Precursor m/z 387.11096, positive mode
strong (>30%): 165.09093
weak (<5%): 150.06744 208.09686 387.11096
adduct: [M+H]+
formula: C20H19ClN2O4
smiles: COc1ccc(CCNC(=O)c2cc(-c3ccccc3Cl)on2)cc1OC
name: 5-(2-chlorophenyl)-N-[2-(3,4-dimethoxyphenyl)ethyl]-1,2-oxazole-3-carboxamide
instrument: Orbitrap ID-X
collision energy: 20% (normalized)
